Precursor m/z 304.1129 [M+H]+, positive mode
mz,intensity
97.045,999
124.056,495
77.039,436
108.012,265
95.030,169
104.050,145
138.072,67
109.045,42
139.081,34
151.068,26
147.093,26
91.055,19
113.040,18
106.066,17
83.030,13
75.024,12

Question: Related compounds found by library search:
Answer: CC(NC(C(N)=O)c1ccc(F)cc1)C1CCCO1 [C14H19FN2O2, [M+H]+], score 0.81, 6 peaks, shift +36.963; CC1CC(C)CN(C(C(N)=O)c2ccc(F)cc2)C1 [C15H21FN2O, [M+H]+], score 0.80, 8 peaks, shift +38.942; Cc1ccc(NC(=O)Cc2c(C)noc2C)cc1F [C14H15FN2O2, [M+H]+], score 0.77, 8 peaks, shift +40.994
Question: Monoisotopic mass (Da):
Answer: 303.1053
Question: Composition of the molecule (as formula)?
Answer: C12H18FN3O3S
Question: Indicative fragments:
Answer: 109.045 = fluorobenzyl; 77.039 = phenyl
Question: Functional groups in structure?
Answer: amide, sulfonamide, benzene ring, aryl fluoride
Question: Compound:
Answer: 2-[(dimethylsulfamoyl)(methyl)amino]-N-(2-fluoro-5-methylphenyl)acetamide
Question: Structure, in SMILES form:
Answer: Cc1ccc(F)c(NC(=O)CN(C)S(=O)(=O)N(C)C)c1
Question: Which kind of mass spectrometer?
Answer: Bruker timsTOF Pro 2
Question: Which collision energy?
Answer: 60 eV
Question: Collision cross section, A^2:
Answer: 165.1
